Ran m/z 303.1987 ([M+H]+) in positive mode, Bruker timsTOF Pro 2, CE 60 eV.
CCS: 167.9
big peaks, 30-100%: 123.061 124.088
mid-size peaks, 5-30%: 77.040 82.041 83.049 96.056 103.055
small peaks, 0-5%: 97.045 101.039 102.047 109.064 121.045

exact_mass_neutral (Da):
302.1907
Neutral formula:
C17H23FN4
Informative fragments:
77.040 = phenyl
Candidate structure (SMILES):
Cc1ccc(F)c(CNC(C)(C)c2nnc3n2CCCC3)c1
